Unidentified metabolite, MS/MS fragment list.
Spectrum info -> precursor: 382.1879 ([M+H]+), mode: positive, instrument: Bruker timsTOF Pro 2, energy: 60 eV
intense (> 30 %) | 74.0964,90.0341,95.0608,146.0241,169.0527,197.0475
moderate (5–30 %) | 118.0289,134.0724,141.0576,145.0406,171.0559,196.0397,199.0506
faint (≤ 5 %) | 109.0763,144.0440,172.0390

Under [M+H]+, neutral M equals 382.1879 - 1.0073 = 381.1806 Da.
60 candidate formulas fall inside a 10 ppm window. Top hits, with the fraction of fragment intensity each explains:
C20H23N5O3 +1.4 ppm, 100%
C17H24FN5O4 -1.6 ppm, 92%
C18H28N3O4P -2.9 ppm, 92%
C15H24ClN9O +3.6 ppm, 92%
C14H24N9O2P +4.1 ppm, 94%
Taking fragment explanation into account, C20H23N5O3 ranks highest (+1.4 ppm; RDBE 12).
Identify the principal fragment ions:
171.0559 C10H7N2O+, loss of C10H17N3O2
146.0241 C8H4NO2+, loss of C12H20N4O
145.0406 C8H5N2O+, loss of C12H19N3O2
141.0576 C10H7N+, loss of C10H17N4O3
134.0724 C7H8N3+, loss of C13H16N2O3
118.0289 C7H4NO+, loss of C13H20N4O2
95.0608 C5H7N2+, loss of C15H17N3O3
90.0341 C6H4N+, loss of C14H20N4O3
74.0964 C4H12N+, loss of C16H12N4O3
The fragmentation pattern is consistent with CCN(CC)C(=O)c1ccccc1NC(=O)c1cc(Cn2cc(C)cn2)on1, formula C20H23N5O3.
